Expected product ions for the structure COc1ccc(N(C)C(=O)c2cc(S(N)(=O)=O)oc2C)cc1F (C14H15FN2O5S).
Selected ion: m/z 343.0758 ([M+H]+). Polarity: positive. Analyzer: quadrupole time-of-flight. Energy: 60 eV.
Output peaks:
188.002   1.00 C6H6NO4S+, 139.043   0.44, 109.029   0.32, 128.965   0.32 C4HO3S+, 154.067   0.29 C8H9FNO+, 126.048   0.19 C7H7FO+, 111.049   0.16, 108.021   0.14 C6H4O2+, 152.015   0.10, 163.080   0.08, 84.038   0.07 C5H5F+, 97.029   0.06, 162.071   0.06, 138.035   0.06 C7H5FNO+, 80.026   0.05, 148.056   0.05 C9H7FN+
